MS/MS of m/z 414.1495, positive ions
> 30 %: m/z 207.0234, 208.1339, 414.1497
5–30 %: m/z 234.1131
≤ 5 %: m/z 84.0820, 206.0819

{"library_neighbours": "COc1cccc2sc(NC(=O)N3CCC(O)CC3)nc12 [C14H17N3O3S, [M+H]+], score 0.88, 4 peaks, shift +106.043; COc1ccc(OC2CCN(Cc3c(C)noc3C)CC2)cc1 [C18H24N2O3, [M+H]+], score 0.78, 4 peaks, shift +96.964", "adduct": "[M+H]+", "neutral_mass": "413.1409", "candidate_formulas": "C14H23N9O2S2 (+1.5 ppm), C21H23N3O4S (+3.1 ppm), C22H16FN7O (+5.3 ppm), C15H28ClN3O6S (+8.4 ppm), C14H28Cl2F3N3O3 (-9.1 ppm); 157 CHNOPSFCl formulas within 10 ppm", "formula": "C21H23N3O4S", "smiles": "COc1ccc(OC2CCN(C(=O)Nc3nc4c(OC)cccc4s3)CC2)cc1", "instrument": "Bruker timsTOF Pro 2", "collision_energy": "20 eV", "ccs": "208.6"}
